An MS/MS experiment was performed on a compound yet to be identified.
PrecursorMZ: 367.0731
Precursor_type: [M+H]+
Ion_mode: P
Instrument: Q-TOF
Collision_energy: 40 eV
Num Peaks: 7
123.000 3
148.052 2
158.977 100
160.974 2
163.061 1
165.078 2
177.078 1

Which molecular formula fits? C16H16Cl2N4O2. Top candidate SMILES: Cc1noc2ncnc(N(CCCO)Cc3ccc(Cl)c(Cl)c3)c12.
